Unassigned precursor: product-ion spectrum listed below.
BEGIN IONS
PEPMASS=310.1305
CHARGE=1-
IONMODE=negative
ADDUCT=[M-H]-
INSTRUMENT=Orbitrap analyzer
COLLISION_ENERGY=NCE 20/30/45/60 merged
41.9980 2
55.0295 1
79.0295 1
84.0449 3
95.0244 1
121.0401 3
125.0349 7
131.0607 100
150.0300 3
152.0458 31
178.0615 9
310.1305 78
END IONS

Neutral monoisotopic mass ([M-H]-): 310.1305 + 1.0073 = 311.1378 Da
13 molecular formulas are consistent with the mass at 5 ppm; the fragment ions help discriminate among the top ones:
C11H18ClN9 +1.3 ppm, 64%
C16H17N5O2 -1.4 ppm, 100%
C8H19ClFN9O -2.4 ppm, 11%
m/z 41.9980 is explained by C16H17N5O2 as CNO-; no subformula of C11H18ClN9 matches it.
The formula C16H17N5O2 best accounts for the observed fragments, at -1.4 ppm and RDBE 11.
Fragment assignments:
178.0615 C8H8N3O2-, loss of C8H8N2
152.0458 C6H6N3O2-, loss of C10H10N2
131.0607 C8H7N2-, loss of C8H9N3O2
125.0349 C5H5N2O2-, loss of C11H11N3
These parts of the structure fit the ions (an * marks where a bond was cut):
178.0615 *C1CN(c2cc(=O)n(C)c(=O)[nH]2)C1
131.0607 *n1c(C)nc2ccccc21
125.0349 *c1cc(=O)n(C)c(=O)[nH]1
ID: Cc1nc2ccccc2n1C1CN(c2cc(=O)n(C)c(=O)[nH]2)C1  FORMULA: C16H17N5O2
